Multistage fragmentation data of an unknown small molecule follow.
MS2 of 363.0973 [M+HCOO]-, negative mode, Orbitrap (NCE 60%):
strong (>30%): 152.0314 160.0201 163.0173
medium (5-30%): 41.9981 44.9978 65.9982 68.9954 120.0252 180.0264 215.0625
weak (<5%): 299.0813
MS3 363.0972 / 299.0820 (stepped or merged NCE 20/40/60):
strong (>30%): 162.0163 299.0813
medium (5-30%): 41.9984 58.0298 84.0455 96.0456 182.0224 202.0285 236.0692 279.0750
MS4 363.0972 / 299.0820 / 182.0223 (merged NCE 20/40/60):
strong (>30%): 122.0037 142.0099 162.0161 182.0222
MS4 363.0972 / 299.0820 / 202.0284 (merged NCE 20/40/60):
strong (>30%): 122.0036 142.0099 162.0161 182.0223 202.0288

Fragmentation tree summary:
C15H15F4N2O4-, minus CH4O3 gives C14H11F4N2O-, minus C5H8FNO gives C9H3F3N-
C15H15F4N2O4-, minus CH4O3 gives C14H11F4N2O-, minus C5H7NO gives C9H4F4N-
Candidate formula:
C14H14F4N2O2
Report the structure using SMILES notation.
O=C1CCCC(C(=O)NCc2ccc(F)cc2C(F)(F)F)N1
